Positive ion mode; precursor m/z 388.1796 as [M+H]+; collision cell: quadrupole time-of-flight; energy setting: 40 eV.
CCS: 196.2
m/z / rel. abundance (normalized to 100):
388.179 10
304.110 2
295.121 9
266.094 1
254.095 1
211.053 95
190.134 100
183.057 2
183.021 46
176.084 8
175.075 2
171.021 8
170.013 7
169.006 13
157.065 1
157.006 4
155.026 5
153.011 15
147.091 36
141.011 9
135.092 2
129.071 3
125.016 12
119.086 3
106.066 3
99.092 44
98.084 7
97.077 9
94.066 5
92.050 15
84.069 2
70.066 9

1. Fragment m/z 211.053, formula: C11H12ClO2+
2. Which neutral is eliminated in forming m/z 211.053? C10H15N3
3. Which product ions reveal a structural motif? 125.016 = chlorobenzyl
4. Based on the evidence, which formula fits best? C21H26ClN3O2
5. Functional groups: tertiary amine; benzene ring; pyridine; piperazine; aryl chloride
6. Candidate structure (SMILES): Clc1cc(CCN2CCN(Cc3cccnc3)CC2)cc2c1OCCCO2
